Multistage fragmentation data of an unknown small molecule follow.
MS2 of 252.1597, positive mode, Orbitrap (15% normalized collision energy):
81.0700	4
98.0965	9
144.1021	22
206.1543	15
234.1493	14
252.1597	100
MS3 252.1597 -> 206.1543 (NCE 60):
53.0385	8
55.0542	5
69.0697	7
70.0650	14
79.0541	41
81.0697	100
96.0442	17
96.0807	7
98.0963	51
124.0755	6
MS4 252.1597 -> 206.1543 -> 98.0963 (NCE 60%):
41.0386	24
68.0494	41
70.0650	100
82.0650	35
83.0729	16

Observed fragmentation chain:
C14H22NO3+ -(CH2O2)-> C13H20NO+ -(C7H8O)-> C6H12N+
ADDUCT: [M+H]+
FORMULA: C14H21NO3
SMILES: CC1(C(=O)O)CCCN(C(=O)C2CC=CCC2)C1
